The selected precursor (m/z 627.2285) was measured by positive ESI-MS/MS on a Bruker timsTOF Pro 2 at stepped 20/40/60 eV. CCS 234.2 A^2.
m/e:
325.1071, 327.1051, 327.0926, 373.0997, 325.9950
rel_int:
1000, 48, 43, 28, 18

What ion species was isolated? [2M+Na]+
Neutral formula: C15H18N4OS
